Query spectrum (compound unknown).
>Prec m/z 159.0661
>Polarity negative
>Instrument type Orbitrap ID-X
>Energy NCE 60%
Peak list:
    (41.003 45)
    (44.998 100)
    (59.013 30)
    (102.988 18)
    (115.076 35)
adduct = [M-H]-
precursor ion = C7H11O4-
fragments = 115.076 C6H11O2-, 59.013 C2H3O2-, 44.998 CHO2-, 41.003 C2HO-
formula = C7H12O4
rdbe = 2
smiles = CC(C)(CC(=O)O)CC(=O)O
name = 3,3-DIMETHYLGLUTARIC ACID
